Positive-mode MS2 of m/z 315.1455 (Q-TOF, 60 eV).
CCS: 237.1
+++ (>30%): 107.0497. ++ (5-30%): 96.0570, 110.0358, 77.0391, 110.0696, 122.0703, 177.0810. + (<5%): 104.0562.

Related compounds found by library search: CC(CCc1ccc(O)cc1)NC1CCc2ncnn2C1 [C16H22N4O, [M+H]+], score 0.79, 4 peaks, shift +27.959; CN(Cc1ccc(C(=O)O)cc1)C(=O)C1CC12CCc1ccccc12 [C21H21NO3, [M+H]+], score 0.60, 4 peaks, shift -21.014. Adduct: [M+H]+. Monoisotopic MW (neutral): 314.1379. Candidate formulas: C8H20ClFN8O2 (+0.1 ppm), C16H18N4O3 (+1.1 ppm), C13H24F2O4S (+6.0 ppm); 40 CHNOPSFCl formulas within 10 ppm. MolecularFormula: C16H18N4O3. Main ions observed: 122.0703 C6H8N3+, 110.0696 C5H8N3+, 77.0391 C6H5+. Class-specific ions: 77.0391 = phenyl. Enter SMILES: CN1CCn2nc(NC(=O)CCc3ccc(O)cc3)cc2C1=O.
